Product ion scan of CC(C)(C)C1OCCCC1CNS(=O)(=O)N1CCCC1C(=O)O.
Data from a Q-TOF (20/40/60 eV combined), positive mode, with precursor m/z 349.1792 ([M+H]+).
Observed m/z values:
s, >30%: [114.0553 149.0382 150.0226 155.1434 195.0437 207.0436]
m, 5-30%: [68.0501 70.0658 71.0498 81.0704 87.0809 99.0809 116.0711 161.0382 303.1739 349.1794]
